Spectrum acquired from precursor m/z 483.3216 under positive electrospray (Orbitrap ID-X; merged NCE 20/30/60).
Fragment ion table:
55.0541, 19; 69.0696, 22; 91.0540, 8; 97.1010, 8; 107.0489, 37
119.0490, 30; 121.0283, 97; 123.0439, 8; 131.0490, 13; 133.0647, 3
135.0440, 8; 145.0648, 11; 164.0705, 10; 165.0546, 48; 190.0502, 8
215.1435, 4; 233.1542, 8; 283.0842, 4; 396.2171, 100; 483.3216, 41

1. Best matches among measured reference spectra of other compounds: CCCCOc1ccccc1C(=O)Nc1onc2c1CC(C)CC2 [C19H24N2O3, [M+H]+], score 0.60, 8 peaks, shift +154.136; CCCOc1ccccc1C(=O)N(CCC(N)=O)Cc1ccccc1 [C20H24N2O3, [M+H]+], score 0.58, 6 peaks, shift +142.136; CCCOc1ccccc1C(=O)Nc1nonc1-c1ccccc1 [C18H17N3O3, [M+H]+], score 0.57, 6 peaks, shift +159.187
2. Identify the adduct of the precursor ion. [M]+
3. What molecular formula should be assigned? C29H43N2O4+
4. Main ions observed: 396.2171 C24H30NO4+, 145.0648 C10H9O+, 131.0490 C9H7O+, 121.0283 C7H5O2+, 119.0490 C8H7O+, 107.0489 C7H7O+, 69.0696 C5H9+, 55.0541 C4H7+
5. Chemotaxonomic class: Benzene and substituted derivatives / Anilides
6. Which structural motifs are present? ester; amide; quaternary ammonium; benzene ring; long alkyl chain
7. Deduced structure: O(CC[N+](C)(CC)CC)C(=O)c1ccc(NC(=O)c2ccccc2OCCCCCCCC)cc1
8. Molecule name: Otilonium
